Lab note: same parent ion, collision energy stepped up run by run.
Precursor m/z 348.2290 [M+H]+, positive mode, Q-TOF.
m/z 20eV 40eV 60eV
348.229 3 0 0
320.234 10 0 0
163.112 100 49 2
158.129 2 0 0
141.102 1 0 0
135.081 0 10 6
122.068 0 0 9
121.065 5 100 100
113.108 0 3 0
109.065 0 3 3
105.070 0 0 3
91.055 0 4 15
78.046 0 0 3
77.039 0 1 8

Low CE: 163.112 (C11H15O+) most intense. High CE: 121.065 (C8H9O+) most intense.
Question: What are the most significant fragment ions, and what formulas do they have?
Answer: 320.234 C18H30N3O2+, 163.112 C11H15O+, 121.065 C8H9O+, 91.055 C7H7+
Question: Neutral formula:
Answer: C19H29N3O3
Question: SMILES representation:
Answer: CCC1C(=O)NCCN1CC(=O)NC(c1ccc(OC)cc1)C(C)C
Question: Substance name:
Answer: 2-(2-ethyl-3-oxopiperazin-1-yl)-N-[1-(4-methoxyphenyl)-2-methylpropyl]acetamide
